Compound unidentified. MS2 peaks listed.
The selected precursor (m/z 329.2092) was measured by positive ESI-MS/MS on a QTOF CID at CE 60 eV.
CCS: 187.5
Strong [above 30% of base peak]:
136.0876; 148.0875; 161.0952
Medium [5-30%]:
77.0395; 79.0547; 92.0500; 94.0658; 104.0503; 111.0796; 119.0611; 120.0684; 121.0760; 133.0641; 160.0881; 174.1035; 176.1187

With [M+H]+ as the ion type, we get M = 329.2092 - 1.0073 = 328.2019.
Tolerance 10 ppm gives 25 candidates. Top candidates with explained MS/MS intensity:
C14H25FN6O2 -1.2 ppm, 94%
C17H24N6O +2.3 ppm, 100%
C15H29N4O2P -2.7 ppm, 94%
C17H24N6O accounts for the largest share of fragment intensity and is selected (+2.3 ppm, RDBE 9).
Going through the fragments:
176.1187 C10H14N3+, loss of C7H11N3O
160.0881 C9H10N3+, loss of C8H15N3O
148.0875 C8H10N3+, loss of C9H15N3O
136.0876 C7H10N3+, loss of C10H15N3O
120.0684 C7H8N2+, loss of C10H17N4O
119.0611 C7H7N2+, loss of C10H18N4O
94.0658 C6H8N+, loss of C11H17N5O
92.0500 C6H6N+, loss of C11H19N5O
79.0547 C6H7+, loss of C11H18N6O
These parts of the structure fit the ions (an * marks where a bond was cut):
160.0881 *C(*)CNc1cc2c(nn1)CCC2
148.0875 *CNc1cc2c(nn1)CCC2
136.0876 *Nc1cc2c(nn1)CCC2
120.0684 *c1cc2c(nn1)CCC2
Assigned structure CCc1nnc(C2CC(O)C(CNc3cc4c(nn3)CCC4)C2)[nH]1; molecular formula C17H24N6O.
Chiral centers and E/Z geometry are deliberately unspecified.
